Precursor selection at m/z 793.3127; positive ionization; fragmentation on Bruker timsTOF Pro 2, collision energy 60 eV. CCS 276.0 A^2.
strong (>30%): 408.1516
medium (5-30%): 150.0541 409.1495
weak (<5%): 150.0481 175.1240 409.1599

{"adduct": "[2M+Na]+", "formula": "C18H22F3N3O3", "fragments": "150.0541 C8H8NO2+", "smiles": "O=C(O)C1CCCN1CC(=O)N1CCN(c2cccc(C(F)(F)F)c2)CC1", "name": "(2R)-1-(2-oxo-2-{4-[3-(trifluoromethyl)phenyl]piperazin-1-yl}ethyl)pyrrolidine-2-carboxylic acid"}
